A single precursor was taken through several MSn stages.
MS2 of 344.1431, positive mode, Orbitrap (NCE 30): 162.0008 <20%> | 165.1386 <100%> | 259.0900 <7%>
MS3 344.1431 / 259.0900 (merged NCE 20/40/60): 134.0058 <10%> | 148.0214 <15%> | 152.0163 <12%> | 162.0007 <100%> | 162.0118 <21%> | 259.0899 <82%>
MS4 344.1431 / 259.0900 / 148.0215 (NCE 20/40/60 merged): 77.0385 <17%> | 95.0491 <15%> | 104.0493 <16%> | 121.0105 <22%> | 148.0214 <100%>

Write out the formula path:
C18H22N3O2S+, minus C4H7NO gives C14H15N2OS+
Q: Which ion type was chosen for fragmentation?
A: [M+H]+
Q: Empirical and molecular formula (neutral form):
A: C18H21N3O2S
Q: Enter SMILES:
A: C1CCCN(C(=O)c2ccc3scnc3c2)C1CN1CCCC1=O
